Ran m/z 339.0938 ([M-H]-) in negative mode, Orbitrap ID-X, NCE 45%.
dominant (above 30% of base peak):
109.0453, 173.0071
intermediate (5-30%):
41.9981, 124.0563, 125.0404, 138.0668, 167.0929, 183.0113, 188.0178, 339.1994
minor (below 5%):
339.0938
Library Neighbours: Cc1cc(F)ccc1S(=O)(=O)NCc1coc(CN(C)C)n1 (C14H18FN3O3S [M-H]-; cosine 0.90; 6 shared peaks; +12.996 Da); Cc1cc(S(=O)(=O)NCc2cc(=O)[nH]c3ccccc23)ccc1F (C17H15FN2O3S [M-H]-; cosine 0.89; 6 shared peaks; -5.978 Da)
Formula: C14H17FN4O3S
Smiles: Cc1cc(F)cc(S(=O)(=O)N2CCCC(c3n[nH]c(=O)[nH]3)C2)c1
Name: 5-[1-(3-fluoro-5-methylbenzenesulfonyl)piperidin-3-yl]-2,3-dihydro-1H-1,2,4-triazol-3-one
